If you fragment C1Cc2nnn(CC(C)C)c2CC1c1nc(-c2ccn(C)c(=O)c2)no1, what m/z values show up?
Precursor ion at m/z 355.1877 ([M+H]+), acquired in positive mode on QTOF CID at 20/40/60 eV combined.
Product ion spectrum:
- over 30%: 150.0667 151.0517 271.1198 355.1888
- 5 to 30%: 94.0656 135.0558 299.1260
- up to 5%: 77.0393 206.1293
Ion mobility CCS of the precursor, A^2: 187.2
